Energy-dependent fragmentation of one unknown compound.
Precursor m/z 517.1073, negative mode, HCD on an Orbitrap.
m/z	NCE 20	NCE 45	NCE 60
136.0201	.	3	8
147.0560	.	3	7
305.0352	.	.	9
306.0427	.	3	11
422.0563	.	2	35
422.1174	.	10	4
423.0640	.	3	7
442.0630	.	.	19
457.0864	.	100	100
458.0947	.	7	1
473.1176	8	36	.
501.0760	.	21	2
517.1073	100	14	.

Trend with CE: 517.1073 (C27H19ClFN4O4-) dominant early, 457.0864 (C25H15ClFN4O2-) dominant late.
Selected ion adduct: [M-H]-
Q: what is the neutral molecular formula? C27H20ClFN4O4
What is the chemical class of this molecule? Organoheterocyclic compounds > Benzazepines
Name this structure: Alisertib
Candidate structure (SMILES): COc1cc(Nc2ncc3c(n2)-c2ccc(Cl)cc2C(c2c(F)cccc2OC)=NC3)ccc1C(=O)O
